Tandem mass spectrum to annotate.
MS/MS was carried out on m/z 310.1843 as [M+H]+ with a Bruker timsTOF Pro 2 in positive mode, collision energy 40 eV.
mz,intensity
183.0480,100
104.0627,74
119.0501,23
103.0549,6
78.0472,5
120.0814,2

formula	C17H27NO2S
smiles	CC1CC(C)(C)CC1NCc1cccc(CS(C)(=O)=O)c1
